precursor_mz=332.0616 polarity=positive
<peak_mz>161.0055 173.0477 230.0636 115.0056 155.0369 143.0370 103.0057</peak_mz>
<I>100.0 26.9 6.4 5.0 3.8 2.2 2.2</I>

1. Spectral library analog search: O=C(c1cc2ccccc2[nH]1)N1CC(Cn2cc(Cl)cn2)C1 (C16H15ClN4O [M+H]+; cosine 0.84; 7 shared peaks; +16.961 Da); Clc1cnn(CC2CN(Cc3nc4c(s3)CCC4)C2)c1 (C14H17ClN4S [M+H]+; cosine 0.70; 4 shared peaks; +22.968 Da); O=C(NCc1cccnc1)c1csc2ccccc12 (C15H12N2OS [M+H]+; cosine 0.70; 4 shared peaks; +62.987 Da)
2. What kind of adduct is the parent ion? [M+H]+
3. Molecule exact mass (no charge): 331.0546
4. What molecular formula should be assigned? C16H14ClN3OS
5. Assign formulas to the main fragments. 230.0636 C13H12NOS+, 161.0055 C9H5OS+, 155.0369 C7H8ClN2+, 115.0056 C4H4ClN2+
6. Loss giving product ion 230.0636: C3H3ClN2
7. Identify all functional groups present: amide; benzene ring; thiophene; pyrazole; aryl chloride
8. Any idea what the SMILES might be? O=C(c1cc2ccccc2s1)N1CC(Cn2cc(Cl)cn2)C1
9. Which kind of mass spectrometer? Orbitrap ID-X
10. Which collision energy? 45% (normalized)
